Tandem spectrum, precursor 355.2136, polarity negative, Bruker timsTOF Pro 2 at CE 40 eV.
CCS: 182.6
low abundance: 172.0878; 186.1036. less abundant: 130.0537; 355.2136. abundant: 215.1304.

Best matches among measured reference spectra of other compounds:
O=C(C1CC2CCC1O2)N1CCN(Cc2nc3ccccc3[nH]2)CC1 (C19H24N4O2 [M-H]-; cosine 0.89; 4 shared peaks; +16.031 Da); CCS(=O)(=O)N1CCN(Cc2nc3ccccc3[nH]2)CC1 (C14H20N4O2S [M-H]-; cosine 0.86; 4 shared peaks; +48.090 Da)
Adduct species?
[M-H]-
Neutral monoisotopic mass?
356.2212
Which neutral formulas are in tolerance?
C12H32N6O4S (+0.8 ppm), C20H28N4O2 (-1.0 ppm), C12H29FN6O5 (+7.1 ppm), C14H30F2N4O4 (-7.4 ppm), C15H34ClFN4S (+9.0 ppm); 34 CHNOPSFCl formulas within 10 ppm
What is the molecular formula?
C20H28N4O2
Annotate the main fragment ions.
215.1304 C12H15N4-, 172.0878 C10H10N3-, 130.0537 C8H6N2-
Chemical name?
1-{4-[(1H-1,3-benzodiazol-2-yl)methyl]piperazin-1-yl}-3-(oxan-2-yl)propan-1-one
Q: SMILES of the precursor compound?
O=C(CCC1CCCCO1)N1CCN(Cc2nc3ccccc3[nH]2)CC1
